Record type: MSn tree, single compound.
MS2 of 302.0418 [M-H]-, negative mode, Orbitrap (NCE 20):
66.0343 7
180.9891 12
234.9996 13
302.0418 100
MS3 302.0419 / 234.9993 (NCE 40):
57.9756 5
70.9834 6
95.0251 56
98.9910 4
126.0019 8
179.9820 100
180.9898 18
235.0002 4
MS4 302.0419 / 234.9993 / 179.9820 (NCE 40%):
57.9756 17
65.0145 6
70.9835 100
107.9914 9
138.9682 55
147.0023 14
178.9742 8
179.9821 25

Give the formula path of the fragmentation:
C14H12N3OS2-, minus C4H5N gives C10H7N2OS2-, minus C3H3O gives C7H4N2S2-
Which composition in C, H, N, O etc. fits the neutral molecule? C14H13N3OS2. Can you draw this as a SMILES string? O=C(CCn1cccc1)Nc1nc(-c2cccs2)cs1.
